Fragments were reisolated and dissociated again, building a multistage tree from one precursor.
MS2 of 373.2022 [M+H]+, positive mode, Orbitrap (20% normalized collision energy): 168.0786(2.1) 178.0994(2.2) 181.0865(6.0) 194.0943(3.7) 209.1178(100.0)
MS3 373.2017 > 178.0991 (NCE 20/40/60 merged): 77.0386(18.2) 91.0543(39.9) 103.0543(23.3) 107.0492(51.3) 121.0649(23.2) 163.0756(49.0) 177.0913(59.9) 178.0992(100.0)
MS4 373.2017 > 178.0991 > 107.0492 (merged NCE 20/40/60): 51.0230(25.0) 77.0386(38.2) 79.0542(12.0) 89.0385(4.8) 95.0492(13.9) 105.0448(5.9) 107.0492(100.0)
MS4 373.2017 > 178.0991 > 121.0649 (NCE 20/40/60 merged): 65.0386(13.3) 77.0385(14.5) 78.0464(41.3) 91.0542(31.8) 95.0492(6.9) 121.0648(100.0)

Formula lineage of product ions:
C22H29O5+ -(C11H15O3)-> C11H14O2+ -(C4H7O)-> C7H7O+
C22H29O5+ -(C11H15O3)-> C11H14O2+ -(C3H5O)-> C8H9O+
1. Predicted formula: C22H28O5
2. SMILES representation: C(C=C)c1ccc(OC(C)Cc2cc(OC)c(OC)c(OC)c2)c(OC)c1
